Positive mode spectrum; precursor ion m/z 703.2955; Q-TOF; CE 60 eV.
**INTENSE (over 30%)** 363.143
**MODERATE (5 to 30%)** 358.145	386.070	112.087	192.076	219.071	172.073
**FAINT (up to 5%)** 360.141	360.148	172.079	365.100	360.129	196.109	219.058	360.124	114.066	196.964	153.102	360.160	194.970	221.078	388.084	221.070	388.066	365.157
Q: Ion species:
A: [2M+Na]+
Q: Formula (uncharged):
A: C18H20N4O3
Q: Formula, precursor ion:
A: C36H40N8NaO6+
Q: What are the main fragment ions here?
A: 363.143 C18H20N4NaO3+; 112.087 C5H10N3+
Q: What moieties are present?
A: amide; benzene ring; indole; morpholine
Q: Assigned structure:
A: c1(C)nnc(C2CN(C(=O)c3cc4c(C)c(C)ccc4[nH]3)CCO2)o1
Q: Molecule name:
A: 4,5-dimethyl-2-[2-(5-methyl-1,3,4-oxadiazol-2-yl)morpholine-4-carbonyl]-1H-indole
